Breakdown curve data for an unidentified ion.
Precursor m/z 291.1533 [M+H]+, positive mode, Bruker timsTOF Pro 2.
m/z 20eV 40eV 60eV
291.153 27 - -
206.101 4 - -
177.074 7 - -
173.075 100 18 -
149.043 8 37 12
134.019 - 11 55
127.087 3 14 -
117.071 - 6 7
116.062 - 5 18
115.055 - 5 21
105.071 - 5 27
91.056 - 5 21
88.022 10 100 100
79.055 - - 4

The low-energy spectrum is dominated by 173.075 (C7H13N2OS+), the high-energy spectrum by 88.022 (C3H6NS+).
Q: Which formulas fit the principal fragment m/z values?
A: 173.075 C7H13N2OS+, 149.043 C9H9S+, 134.019 C8H6S+, 127.087 C6H11N2O+, 116.062 C9H8+, 115.055 C9H7+, 105.071 C8H9+, 91.056 C7H7+
Q: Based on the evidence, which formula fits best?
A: C16H22N2OS
Q: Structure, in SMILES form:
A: CC1SCCN(CC(=O)NC2CC2)C1c1ccccc1
